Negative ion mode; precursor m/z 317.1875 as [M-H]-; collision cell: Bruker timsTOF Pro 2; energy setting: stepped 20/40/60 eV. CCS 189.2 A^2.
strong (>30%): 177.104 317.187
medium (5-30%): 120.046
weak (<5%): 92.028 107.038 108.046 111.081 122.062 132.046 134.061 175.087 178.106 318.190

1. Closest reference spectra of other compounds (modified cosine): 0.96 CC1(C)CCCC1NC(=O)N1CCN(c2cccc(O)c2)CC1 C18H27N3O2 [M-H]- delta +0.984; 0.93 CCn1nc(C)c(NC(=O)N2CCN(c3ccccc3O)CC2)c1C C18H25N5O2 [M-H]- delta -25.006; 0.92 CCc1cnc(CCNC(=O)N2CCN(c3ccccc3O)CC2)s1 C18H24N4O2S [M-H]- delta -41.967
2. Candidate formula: C18H26N2O3
3. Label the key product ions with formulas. 177.104 C10H13N2O-; 122.062 C7H8NO-; 120.046 C7H6NO-; 107.038 C6H5NO-
4. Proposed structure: O=C(C(O)C1CCCCC1)N1CCN(c2cccc(O)c2)CC1
